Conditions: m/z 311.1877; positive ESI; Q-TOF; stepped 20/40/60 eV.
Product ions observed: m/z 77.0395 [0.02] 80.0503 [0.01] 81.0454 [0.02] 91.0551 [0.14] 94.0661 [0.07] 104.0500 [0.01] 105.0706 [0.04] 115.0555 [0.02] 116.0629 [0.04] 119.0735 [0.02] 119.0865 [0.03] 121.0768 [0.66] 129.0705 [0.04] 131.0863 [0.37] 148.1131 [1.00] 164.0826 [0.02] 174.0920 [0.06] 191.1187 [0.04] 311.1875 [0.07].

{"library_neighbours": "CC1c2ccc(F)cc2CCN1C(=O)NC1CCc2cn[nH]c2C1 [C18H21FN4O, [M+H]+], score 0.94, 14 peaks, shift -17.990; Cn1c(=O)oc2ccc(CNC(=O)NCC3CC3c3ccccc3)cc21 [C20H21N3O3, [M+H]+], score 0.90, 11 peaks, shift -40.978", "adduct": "[M+H]+", "neutral_mass": "310.1794", "formula": "C18H22N4O", "precursor_ion": "C18H23N4O+", "fragments": "174.0920 C11H12NO+; 148.1131 C10H14N+; 131.0863 C10H11+; 121.0768 C7H9N2+; 116.0629 C9H8+; 105.0706 C8H9+; 94.0661 C6H8N+; 91.0551 C7H7+", "diagnostic_ions": "91.0551 = benzyl/tropylium; 77.0395 = phenyl", "smiles": "CC1c2ccccc2CCN1C(=O)NC1CCc2cn[nH]c2C1"}
